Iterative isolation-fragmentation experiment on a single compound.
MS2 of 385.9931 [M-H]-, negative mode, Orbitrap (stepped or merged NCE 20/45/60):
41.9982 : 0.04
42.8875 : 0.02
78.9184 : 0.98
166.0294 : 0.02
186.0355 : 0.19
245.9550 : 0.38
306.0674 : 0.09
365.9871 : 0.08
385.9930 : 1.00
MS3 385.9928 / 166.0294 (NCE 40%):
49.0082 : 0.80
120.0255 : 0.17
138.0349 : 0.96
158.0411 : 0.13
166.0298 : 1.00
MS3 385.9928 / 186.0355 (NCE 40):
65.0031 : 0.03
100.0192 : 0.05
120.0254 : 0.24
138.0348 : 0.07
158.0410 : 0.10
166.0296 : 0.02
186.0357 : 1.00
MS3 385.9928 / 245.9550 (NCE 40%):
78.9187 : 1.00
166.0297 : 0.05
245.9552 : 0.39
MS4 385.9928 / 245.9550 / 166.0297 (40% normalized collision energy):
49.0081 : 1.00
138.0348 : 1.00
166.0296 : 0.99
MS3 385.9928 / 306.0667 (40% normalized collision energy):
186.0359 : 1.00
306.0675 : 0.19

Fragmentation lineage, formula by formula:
C17H10BrFN3O2-, minus C6H6BrFN2O gives C11H4NO-
C17H10BrFN3O2-, minus C6H5FN2O gives C11H5BrNO-, minus BrH gives C11H4NO-
C17H10BrFN3O2-, minus BrH gives C17H9FN3O2-
Molecular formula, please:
C17H11BrFN3O2
Which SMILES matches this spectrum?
c1c(C(=O)c2c(F)cccc2Br)c[nH]c1C(=O)Nc1cccnc1
Putative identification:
ERK5-IN-2
